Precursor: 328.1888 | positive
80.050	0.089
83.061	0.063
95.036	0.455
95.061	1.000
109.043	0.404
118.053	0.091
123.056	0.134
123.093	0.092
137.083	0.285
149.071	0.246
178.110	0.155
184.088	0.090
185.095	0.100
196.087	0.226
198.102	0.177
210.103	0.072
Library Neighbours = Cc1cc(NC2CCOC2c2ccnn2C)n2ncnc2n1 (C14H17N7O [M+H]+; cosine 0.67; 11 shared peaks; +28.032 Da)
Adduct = [M+H]+
Neutral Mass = 327.1808
Formula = C16H21N7O
Smiles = CCCc1cc(NC2CCOC2c2ccnn2C)n2ncnc2n1
Instrument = Bruker timsTOF Pro 2
Collision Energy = 60 eV
Ccs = 176.1
